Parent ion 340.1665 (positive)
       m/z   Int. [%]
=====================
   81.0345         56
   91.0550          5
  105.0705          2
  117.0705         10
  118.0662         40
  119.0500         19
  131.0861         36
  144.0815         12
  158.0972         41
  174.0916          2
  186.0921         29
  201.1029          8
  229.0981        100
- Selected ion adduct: [M+H]+
- Which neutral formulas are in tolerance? C19H21N3O3 (+2.7 ppm), C13H23F2N3O5 (-4.0 ppm), C19H21F4N (-5.3 ppm), C15H27ClFNO4 (-6.0 ppm), C16H23ClFN5 (-10.0 ppm); 45 CHNOPSFCl formulas within 10 ppm
- Based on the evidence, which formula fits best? C19H21N3O3
- What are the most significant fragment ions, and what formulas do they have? 229.0981 C13H13N2O2+, 201.1029 C12H13N2O+, 186.0921 C12H12NO+, 158.0972 C11H12N+, 144.0815 C10H10N+, 118.0662 C8H8N+, 91.0550 C7H7+, 81.0345 C5H5O+
- Can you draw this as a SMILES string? o1cccc1CN(C)C(=O)NCCc1coc(-c2ccc(C)cc2)n1
- MS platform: Bruker timsTOF Pro 2
- Collision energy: 40 eV
- CCS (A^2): 180.7
